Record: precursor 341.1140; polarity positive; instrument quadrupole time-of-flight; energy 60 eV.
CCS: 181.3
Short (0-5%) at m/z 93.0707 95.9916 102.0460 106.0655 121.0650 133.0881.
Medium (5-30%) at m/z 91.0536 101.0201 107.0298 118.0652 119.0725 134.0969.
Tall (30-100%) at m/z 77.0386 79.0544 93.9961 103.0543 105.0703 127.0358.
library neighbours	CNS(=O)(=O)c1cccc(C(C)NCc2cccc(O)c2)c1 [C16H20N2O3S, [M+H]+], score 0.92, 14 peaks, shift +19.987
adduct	[M+H]+
formula	C16H18F2N2O2S
fragments	127.0358 C7H5F2+, 105.0703 C8H9+, 103.0543 C8H7+, 79.0544 C6H7+, 77.0386 C6H5+
smiles	CNS(=O)(=O)c1cccc(C(C)NCc2ccc(F)c(F)c2)c1
